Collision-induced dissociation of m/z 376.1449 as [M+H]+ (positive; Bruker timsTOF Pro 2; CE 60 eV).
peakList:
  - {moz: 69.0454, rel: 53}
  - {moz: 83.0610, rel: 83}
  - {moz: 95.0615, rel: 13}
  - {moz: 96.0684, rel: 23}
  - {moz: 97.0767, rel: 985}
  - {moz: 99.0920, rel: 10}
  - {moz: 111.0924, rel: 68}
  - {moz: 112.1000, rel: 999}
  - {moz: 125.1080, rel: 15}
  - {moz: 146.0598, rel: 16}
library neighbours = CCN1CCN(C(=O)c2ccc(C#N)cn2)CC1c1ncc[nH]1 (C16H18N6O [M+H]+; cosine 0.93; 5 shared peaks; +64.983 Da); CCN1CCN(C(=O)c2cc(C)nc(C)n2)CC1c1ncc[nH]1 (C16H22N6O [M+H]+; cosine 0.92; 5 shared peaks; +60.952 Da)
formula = C17H21N5O3S
precursor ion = C17H22N5O3S+
rdbe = 10
smiles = CCN1CCN(S(=O)(=O)Cc2noc3ccccc23)CC1c1ncc[nH]1
